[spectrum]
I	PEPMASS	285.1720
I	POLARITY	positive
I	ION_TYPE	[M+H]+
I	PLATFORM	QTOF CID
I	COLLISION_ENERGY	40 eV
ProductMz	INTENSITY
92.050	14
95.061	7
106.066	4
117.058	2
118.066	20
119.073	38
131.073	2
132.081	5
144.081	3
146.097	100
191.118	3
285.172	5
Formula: C16H20N4O
Fragments: 146.097 C10H12N+, 119.073 C8H9N+, 118.066 C8H8N+, 95.061 C5H7N2+, 92.050 C6H6N+
Groups: amide, pyridine, pyrazole
Smiles: N(CCc1cn[nH]c1)C(=O)C1(c2cccnc2)CCCC1
Name: N-[2-(1H-pyrazol-4-yl)ethyl]-1-(pyridin-3-yl)cyclopentane-1-carboxamide
